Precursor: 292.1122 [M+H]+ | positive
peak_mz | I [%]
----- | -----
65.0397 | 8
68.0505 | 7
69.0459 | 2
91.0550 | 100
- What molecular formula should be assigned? C14H17N3O2S
- Which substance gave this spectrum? 1-[1-(4-methylbenzenesulfonyl)pyrrolidin-3-yl]-1H-pyrazole
- Structure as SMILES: Cc1ccc(S(=O)(=O)N2CCC(n3cccn3)C2)cc1
- Which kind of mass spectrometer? Bruker timsTOF Pro 2
- Collision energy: 60 eV
- CCS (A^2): 163.8
